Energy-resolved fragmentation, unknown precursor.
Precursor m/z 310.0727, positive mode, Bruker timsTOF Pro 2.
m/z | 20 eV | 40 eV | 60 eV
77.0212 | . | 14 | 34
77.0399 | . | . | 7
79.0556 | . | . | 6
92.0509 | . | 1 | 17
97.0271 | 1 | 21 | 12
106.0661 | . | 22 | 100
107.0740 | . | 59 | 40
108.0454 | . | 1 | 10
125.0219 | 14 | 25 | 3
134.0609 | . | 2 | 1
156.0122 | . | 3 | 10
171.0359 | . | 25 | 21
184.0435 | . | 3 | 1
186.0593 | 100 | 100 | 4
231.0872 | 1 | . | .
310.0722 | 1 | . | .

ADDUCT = [M+H]+
FORMULA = C12H14F3NO3S
SMILES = CN(C(=O)CCC(F)(F)F)c1ccccc1S(C)(=O)=O
NAME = 4,4,4-trifluoro-N-(2-methanesulfonylphenyl)-N-methylbutanamide
